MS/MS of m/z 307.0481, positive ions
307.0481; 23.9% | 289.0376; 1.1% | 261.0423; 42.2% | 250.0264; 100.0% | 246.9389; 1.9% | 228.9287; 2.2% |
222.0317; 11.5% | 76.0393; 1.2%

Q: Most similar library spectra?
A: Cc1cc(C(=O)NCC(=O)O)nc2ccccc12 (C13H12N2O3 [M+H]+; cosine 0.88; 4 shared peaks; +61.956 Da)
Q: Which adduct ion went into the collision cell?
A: [M+H]+
Q: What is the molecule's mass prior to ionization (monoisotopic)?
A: 306.0407
Q: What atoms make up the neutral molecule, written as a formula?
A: C14H11ClN2O4
Q: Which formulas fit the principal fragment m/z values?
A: 261.0423 C13H10ClN2O2+
Q: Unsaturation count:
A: 10
Q: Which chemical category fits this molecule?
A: Organic acids and derivatives > Carboxylic acids and derivatives > Amino acids, peptides, and analogues
Q: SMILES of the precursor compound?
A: O=C(O)CNC(=O)c1ncc(-c2cccc(Cl)c2)cc1O
Q: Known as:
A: Vadadustat
Q: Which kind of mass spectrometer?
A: Orbitrap ID-X
Q: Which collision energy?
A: NCE 20%
